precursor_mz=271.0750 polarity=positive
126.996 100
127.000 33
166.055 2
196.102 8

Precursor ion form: [M+H]+. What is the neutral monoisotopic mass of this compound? 270.0674. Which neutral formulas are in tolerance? C9H8F2N6O2 (+0.2 ppm), C11H11F5O2 (-0.7 ppm), C11H14N2O4S (+1.1 ppm), C6H15ClN6O2S (+4.3 ppm); 40 CHNOPSFCl formulas within 10 ppm. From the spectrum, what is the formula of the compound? C11H14N2O4S. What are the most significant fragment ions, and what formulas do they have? 126.996 C4H3N2OS+. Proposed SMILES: COC1CC(OC(=O)c2csc(NC(C)=O)n2)C1. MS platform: Bruker timsTOF Pro 2. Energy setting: 60 eV. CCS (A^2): 161.3.
